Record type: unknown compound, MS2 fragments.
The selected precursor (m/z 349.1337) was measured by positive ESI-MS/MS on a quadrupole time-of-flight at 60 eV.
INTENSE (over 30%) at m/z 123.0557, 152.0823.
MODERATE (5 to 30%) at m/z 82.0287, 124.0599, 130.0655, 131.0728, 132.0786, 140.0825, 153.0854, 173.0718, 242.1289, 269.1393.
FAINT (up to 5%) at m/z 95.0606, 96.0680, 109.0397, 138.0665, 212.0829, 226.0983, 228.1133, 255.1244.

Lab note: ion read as [M+H]+, so M = 349.1337 - 1.0073 = 348.1264 Da.
Taking C16H20N4O3S from the 86 candidates at 10 ppm (+2.3 ppm error, RDBE 9).
Fragment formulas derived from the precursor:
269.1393 C15H17N4O+, loss of CH4O2S
242.1289 C14H16N3O+, loss of C2H5NO2S
152.0823 C7H10N3O+, loss of C9H11NO2S
140.0825 C6H10N3O+, loss of C10H11NO2S
130.0655 C9H8N+, loss of C7H13N3O3S
123.0557 C6H7N2O+, loss of C10H14N2O2S
109.0397 C5H5N2O+, loss of C11H16N2O2S
Which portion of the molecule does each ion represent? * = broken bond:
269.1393 *N1CCN(c2cc(C)nc(OC)n2)Cc2ccccc21
242.1289 *CN(Cc1ccccc1*)c1cc(C)nc(OC)n1
140.0825 *N(*)c1cc(C)nc(OC)n1
123.0557 *c1cc(C)nc(OC)n1
So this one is 1-methanesulfonyl-4-(2-methoxy-6-methylpyrimidin-4-yl)-2,3,4,5-tetrahydro-1H-1,4-benzodiazepine, C16H20N4O3S, with SMILES COc1nc(C)cc(N2CCN(S(C)(=O)=O)c3ccccc3C2)n1.
